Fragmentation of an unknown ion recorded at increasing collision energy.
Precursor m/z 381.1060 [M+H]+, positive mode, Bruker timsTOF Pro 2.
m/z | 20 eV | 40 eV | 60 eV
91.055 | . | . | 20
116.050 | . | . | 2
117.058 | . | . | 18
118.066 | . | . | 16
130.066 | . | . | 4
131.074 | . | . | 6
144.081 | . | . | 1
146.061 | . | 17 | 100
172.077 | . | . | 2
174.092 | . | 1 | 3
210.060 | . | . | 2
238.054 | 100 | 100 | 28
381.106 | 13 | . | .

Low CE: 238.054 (C11H12NO3S+) most intense. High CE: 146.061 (C9H8NO+) most intense.
Question: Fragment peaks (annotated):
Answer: 238.054 C11H12NO3S+, 146.061 C9H8NO+, 118.066 C8H8N+, 117.058 C8H7N+, 91.055 C7H7+
Question: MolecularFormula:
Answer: C16H20N4O3S2
Question: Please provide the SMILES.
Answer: c1c(N2CCCS2(=O)=O)ccc(C(=O)Nc2nnc(C(C)C)s2)c1C
